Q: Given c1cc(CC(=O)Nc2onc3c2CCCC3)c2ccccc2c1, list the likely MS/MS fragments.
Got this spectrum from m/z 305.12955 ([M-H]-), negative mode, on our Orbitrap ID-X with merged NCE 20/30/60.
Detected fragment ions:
Product m/z = 305.12968,262.12338,167.04957,166.06565,141.07039,137.07138,41.99799
int = 88.1,3.5,10.3,8.2,100.0,12.6,9.5
annotation = C19H17N2O2-,-,C12H7O-,C12H8N-,C11H9-,C7H9N2O-,CNO-
